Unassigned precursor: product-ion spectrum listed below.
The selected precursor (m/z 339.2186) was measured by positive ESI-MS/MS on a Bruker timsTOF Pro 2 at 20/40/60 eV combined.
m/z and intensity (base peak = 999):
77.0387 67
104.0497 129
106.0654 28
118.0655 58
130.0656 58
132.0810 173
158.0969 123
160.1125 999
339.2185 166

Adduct [M+H]+ -> M = 339.2186 - 1.0073 = 338.2113 Da
Formula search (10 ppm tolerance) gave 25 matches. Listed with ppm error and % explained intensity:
C17H27FN4O2 -1.4 ppm, 100%
C20H26N4O +2.0 ppm, 100%
C18H31N2O2P -2.9 ppm, 100%
C13H23FN10 +6.5 ppm, 100%
Tie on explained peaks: C20H26N4O vs C13H23FN10. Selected C20H26N4O at +2.0 ppm, RDBE 10.
Interpretation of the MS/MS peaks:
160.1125 C11H14N+, loss of C9H13N3O
158.0969 C11H12N+, loss of C9H15N3O
132.0810 C9H10N+, loss of C11H17N3O
130.0656 C9H8N+, loss of C11H19N3O
118.0655 C8H8N+, loss of C12H19N3O
104.0497 C7H6N+, loss of C13H21N3O
77.0387 C6H5+, loss of C14H22N4O; phenyl
Verdict: CN(C)c1ccnc(C(=O)N(C)C2CCCN(c3ccccc3)C2)c1 (formula C20H26N4O).
